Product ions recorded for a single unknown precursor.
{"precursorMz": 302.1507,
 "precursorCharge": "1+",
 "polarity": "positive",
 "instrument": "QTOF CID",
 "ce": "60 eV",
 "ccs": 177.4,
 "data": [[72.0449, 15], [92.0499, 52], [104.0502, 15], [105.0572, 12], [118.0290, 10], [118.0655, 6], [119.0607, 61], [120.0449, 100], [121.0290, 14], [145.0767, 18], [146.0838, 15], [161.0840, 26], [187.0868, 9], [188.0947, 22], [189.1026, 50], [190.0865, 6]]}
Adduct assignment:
[M+H]+
Assigned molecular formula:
C16H19N3O3
In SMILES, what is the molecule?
CC(=O)NCCC(=O)Nc1ccc(-c2nc(C)c(C)o2)cc1
Q: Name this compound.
N-[4-(4,5-dimethyl-1,3-oxazol-2-yl)phenyl]-3-acetamidopropanamide
